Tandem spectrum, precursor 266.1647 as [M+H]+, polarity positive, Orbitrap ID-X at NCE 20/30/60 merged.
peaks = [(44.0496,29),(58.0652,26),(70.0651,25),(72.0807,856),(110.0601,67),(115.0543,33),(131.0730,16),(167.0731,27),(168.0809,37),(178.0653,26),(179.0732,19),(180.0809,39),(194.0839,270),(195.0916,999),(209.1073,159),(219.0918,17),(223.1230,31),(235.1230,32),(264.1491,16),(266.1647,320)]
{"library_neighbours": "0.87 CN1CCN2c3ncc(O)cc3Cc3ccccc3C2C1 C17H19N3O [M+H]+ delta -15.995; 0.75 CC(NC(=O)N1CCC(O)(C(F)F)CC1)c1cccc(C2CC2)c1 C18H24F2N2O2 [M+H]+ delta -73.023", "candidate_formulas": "C7H17F2N9 (-0.3 ppm), C9H23N5O2S (+0.7 ppm), C17H19N3 (-1.8 ppm)", "formula": "C17H19N3", "fragments": "235.1230 C16H15N2+; 209.1073 C14H13N2+; 195.0916 C13H11N2+; 194.0839 C13H10N2+; 180.0809 C13H10N+; 168.0809 C12H10N+; 115.0543 C9H7+; 72.0807 C4H10N+", "groups": "tertiary amine, benzene ring, pyridine, piperazine", "name": "mirtazapine", "smiles": "CN1CCN2c3ncccc3Cc3ccccc3C2C1"}
